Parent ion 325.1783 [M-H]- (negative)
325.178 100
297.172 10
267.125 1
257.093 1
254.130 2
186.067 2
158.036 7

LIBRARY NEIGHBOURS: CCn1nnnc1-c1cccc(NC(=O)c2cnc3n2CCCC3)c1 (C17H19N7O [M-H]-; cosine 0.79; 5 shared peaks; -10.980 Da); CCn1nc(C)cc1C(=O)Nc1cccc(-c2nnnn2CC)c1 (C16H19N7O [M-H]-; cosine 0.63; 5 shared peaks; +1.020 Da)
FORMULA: C17H22N6O
RDBE: 10
SMILES: CCn1nnnc1-c1cccc(NC(=O)N2CCC(C3CC3)C2)c1
INSTRUMENT: Orbitrap ID-X
COLLISION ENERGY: 20% (normalized)
